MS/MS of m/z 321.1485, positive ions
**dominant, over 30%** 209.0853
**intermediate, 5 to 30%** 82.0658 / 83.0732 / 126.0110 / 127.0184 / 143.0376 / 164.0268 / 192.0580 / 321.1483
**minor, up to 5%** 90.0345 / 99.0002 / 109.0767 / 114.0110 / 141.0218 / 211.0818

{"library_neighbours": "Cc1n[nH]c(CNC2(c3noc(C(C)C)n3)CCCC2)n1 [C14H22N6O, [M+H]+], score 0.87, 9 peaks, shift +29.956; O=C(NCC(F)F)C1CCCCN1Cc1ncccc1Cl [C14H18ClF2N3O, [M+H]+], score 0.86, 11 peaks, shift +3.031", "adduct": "[M+H]+", "neutral_mass": "320.1404", "formula": "C16H21ClN4O", "fragments": "209.0853 C11H14ClN2+, 126.0110 C6H5ClN+, 82.0658 C5H8N+", "smiles": "CC(C)c1nc(C2(NCc3cc(Cl)ccn3)CCCC2)no1", "name": "N-[(4-chloropyridin-2-yl)methyl]-1-[5-(propan-2-yl)-1,2,4-oxadiazol-3-yl]cyclopentan-1-amine", "instrument": "Bruker timsTOF Pro 2", "collision_energy": "stepped 20/40/60 eV"}
